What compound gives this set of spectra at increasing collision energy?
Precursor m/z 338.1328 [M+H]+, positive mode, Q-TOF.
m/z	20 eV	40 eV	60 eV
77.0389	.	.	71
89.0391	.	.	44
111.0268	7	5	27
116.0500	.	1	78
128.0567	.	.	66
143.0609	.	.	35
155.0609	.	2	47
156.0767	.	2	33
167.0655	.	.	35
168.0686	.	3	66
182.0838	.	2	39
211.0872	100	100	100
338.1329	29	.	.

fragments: 211.0872 C13H11N2O+; 182.0838 C12H10N2+; 168.0686 C11H8N2+; 155.0609 C10H7N2+; 143.0609 C9H7N2+; 111.0268 C6H7S+; 77.0389 C6H5+
formula: C19H19N3OS
smiles: O=C(NCCc1cccs1)c1cc(C2CC2)nn1-c1ccccc1
